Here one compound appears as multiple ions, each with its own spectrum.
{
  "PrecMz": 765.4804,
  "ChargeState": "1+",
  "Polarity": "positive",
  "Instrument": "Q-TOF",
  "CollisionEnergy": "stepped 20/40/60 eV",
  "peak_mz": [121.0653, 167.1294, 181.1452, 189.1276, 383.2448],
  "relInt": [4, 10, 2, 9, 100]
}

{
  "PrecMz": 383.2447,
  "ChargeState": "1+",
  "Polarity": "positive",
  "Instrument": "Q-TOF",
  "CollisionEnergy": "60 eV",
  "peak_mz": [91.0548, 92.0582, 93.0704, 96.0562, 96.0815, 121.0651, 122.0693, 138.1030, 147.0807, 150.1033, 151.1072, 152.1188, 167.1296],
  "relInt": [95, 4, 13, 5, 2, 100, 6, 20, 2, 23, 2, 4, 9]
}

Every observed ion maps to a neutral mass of 382.2366 from 765.4804 as [2M+H]+; 382.2374 from 383.2447 as [M+H]+.
FORMULA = C22H30N4O2
FRAGMENTS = from the [M+H]+ precursor, 150.1033 C8H12N3+; 138.1030 C7H12N3+; 121.0651 C8H9O+; 93.0704 C7H9+; 91.0548 C7H7+
SMILES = COc1ccccc1C1(C(=O)NCc2nnc3n2CCCCC3)CCCCC1
